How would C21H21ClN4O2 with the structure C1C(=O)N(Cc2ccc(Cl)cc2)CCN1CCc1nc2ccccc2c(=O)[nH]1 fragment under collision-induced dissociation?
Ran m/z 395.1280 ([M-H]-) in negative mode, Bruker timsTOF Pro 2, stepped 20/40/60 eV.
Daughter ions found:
157.0417 (5), 159.0559 (40, C9H7N2O-), 171.0554 (59, C10H7N2O-), 395.1256 (100, C21H20ClN4O2-)
